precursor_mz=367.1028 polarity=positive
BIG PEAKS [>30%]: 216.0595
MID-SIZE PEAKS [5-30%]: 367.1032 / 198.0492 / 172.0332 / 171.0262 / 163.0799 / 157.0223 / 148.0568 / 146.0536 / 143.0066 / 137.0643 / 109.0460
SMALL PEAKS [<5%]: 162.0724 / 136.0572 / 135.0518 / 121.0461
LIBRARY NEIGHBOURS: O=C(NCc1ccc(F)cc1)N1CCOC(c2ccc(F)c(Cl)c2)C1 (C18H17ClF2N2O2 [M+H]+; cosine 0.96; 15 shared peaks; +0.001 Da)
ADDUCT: [M+H]+
CANDIDATE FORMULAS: C15H18ClF3N2O3 (-0.8 ppm), C18H17ClF2N2O2 (+2.4 ppm), C19H12F2N4O2 (+7.4 ppm), C13H22N2O6S2 (+9.8 ppm); 139 CHNOPSFCl formulas within 10 ppm
FORMULA: C18H17ClF2N2O2
GROUPS: urea; benzene ring; morpholine; aryl fluoride; aryl chloride
SMILES: O=C(NCc1ccccc1F)N1CCOC(c2ccc(F)c(Cl)c2)C1
NAME: 2-(3-chloro-4-fluorophenyl)-N-[(2-fluorophenyl)methyl]morpholine-4-carboxamide
INSTRUMENT: Bruker timsTOF Pro 2
COLLISION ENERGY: 20/40/60 eV combined
CCS: 183.8
